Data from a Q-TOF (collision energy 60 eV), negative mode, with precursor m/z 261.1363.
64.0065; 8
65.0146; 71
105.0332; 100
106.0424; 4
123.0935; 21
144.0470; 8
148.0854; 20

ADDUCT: [M-H]-
FORMULA: C13H18N4O2
SMILES: C#CCC(NC(=O)c1cc(CC(C)C)n[nH]1)C(N)=O
